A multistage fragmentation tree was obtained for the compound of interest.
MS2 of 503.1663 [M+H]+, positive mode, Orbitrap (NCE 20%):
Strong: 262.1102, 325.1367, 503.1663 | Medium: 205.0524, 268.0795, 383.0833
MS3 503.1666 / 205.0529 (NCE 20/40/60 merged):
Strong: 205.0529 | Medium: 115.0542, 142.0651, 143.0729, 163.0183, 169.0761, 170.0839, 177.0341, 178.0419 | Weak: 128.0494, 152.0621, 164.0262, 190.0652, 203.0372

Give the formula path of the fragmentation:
C28H28ClN4OS+, minus C17H18N2OS gives C11H10ClN2+
What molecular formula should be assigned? C28H27ClN4OS
Which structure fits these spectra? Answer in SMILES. c1cc2c(NCCN(C)CCNc3ccc(C)c4sc5ccccc5c(=O)c34)ccnc2cc1Cl
